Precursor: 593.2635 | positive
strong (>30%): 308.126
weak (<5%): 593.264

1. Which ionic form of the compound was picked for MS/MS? [2M+Na]+
2. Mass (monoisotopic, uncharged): 285.1365
3. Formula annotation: C17H19NO3
4. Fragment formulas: 308.126 C17H19NNaO3+
5. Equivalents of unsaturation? 9
6. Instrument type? Bruker timsTOF Pro 2
7. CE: stepped 20/40/60 eV
8. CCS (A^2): 237.4
